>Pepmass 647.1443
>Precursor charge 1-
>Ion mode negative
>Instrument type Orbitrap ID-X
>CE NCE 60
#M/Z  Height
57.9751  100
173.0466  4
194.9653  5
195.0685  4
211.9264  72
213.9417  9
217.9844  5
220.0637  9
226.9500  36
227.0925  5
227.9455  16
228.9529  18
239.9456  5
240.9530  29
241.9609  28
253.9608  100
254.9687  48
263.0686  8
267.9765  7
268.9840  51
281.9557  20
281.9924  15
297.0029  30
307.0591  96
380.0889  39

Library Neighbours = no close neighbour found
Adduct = [M-H]-
Formula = C29H34Cl2N6O3S2
Fragments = 281.9924 C11H9ClN3S2-, 239.9456 C8H3ClN3S2-, 227.9455 C7H3ClN3S2-
Smiles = C1CC(C(=O)O)CCN1c1ncc(C(=O)Nc2nc(-c3cc(Cl)cs3)c(N3CCN(C4CCCCC4)CC3)s2)cc1Cl
Name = Avatrombopag
